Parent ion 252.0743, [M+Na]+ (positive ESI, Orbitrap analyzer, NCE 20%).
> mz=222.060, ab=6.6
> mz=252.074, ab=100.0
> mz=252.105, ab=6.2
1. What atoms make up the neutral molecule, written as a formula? C12H11N3O2
